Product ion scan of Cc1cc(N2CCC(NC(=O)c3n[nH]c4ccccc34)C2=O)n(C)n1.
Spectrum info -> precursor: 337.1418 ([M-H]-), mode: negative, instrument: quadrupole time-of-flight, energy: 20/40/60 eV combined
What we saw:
m/e:
117.045, 160.053, 160.064, 163.098, 219.089, 337.141
INTENSITY:
656, 79, 24, 30, 40, 999
ann:
C7H5N2-, C8H6N3O-, -, C8H11N4-, C10H11N4O2-, C17H17N6O2-
